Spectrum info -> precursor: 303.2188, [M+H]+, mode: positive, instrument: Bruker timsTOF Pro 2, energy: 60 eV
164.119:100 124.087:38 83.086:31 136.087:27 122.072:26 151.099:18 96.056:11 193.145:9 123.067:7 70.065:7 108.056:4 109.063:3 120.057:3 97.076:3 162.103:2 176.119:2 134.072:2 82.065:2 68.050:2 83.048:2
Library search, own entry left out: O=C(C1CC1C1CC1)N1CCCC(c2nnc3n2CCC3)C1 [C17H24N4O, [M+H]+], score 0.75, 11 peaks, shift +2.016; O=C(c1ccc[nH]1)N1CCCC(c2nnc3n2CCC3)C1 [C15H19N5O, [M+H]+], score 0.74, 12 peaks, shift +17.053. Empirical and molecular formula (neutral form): C17H26N4O. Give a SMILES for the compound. O=C(C1CCCCC1)N1CCCC(c2nncn2C2CC2)C1.
